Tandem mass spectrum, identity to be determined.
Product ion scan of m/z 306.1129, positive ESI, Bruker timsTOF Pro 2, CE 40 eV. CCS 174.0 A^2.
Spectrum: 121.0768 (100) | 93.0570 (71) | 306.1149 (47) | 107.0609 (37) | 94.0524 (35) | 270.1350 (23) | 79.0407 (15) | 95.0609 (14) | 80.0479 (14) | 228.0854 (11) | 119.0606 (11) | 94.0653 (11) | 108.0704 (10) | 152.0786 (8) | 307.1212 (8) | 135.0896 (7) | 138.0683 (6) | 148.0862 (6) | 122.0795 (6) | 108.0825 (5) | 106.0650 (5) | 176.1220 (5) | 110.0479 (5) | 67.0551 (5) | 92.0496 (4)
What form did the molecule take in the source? [M+H]+
Which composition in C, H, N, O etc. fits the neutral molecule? C14H16ClN5O
Write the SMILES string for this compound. c1(N2CCN(c3cn[nH]c(=O)c3Cl)CC2C)ccncc1
